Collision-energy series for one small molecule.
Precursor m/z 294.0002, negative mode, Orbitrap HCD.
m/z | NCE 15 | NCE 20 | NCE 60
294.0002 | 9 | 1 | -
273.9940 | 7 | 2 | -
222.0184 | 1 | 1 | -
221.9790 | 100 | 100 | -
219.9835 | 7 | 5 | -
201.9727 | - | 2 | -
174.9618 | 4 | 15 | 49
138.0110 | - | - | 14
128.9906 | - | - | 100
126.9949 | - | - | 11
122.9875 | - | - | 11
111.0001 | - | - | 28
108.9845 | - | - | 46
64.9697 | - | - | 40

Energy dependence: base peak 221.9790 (C10H5ClNOS-) at low CE -> 128.9906 (C6H3ClF-) at high CE.
ADDUCT	[M-H]-
FRAGMENTS	221.9790 C10H5ClNOS-, 174.9618 C6H4ClO2S-, 128.9906 C6H3ClF-, 111.0001 C6H4Cl-, 108.9845 C6H2Cl-, 64.9697 HO2S-
FORMULA	C10H11ClFNO4S
SMILES	CN(CCC(=O)O)S(=O)(=O)c1ccc(Cl)cc1F
